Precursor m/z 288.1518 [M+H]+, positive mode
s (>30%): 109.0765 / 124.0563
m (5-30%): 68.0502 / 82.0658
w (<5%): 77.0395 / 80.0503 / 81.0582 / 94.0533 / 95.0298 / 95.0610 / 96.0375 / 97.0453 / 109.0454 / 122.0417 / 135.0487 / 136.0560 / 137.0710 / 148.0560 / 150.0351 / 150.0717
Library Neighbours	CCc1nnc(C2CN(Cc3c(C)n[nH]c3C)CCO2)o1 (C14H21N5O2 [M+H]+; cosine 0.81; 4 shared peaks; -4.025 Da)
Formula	C16H18FN3O
Fragments	150.0351 C8H5FNO+, 124.0563 C7H7FN+, 109.0765 C6H9N2+, 97.0453 C6H6F+, 96.0375 C6H5F+, 95.0298 C6H4F+, 82.0658 C5H8N+, 68.0502 C4H6N+
Rdbe	9
Groups	amide, benzene ring, pyrazole, aryl fluoride
Smiles	c1ccc(F)c2c1N(C(=O)Cc1cn(C)nc1C)CCC2
Instrument	Bruker timsTOF Pro 2
Collision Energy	60 eV
